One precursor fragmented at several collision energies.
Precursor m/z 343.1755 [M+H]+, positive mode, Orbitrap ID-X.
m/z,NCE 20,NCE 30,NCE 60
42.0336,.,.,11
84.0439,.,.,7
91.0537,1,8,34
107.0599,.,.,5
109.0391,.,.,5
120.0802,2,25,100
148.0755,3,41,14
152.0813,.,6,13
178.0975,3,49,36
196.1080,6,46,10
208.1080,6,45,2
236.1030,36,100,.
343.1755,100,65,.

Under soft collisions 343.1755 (C18H23N4O3+) leads; under hard collisions 120.0802 (C8H10N+) leads.
- Formula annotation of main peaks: 236.1030 C11H14N3O3+; 208.1080 C10H14N3O2+; 196.1080 C9H14N3O2+; 178.0975 C9H12N3O+; 152.0813 C7H10N3O+; 148.0755 C9H10NO+; 120.0802 C8H10N+; 91.0537 C7H7+
- Neutral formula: C18H22N4O3
- Compound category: Anilides
- What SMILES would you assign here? c1(=O)cc(C)nc(N2CCOCC2)n1CC(=O)N(C)c1ccccc1
- State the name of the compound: N-METHYL-2-[4-METHYL-2-(MORPHOLIN-4-YL)-6-OXO-1,6-DIHYDROPYRIMIDIN-1-YL]-N-PHENYLACETAMIDE
